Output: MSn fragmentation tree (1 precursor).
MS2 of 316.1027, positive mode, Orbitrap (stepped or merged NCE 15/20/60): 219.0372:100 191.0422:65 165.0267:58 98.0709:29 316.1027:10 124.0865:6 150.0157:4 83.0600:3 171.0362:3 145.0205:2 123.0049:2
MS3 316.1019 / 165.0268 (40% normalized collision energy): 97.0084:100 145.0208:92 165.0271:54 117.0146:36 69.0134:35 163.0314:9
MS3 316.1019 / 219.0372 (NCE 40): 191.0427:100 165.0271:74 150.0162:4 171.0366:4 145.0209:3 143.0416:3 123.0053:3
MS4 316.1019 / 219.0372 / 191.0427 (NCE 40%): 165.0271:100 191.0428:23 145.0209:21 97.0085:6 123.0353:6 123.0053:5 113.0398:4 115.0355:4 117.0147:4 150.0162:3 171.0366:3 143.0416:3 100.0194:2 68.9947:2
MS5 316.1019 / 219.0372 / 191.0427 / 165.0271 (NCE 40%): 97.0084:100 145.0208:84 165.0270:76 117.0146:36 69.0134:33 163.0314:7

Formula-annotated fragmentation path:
C12H13F3N5O2+, minus C7H9N3O gives C5H4F3N2O+
C12H13F3N5O2+, minus C4H7N3 gives C8H6F3N2O2+, minus CO gives C7H6F3N2O+, minus C2H2 gives C5H4F3N2O+
Precursor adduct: [M+H]+. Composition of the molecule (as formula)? C12H12F3N5O2. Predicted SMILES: CC(C(=O)Nc1cnn(C)c1)n1nc(C(F)(F)F)ccc1=O.
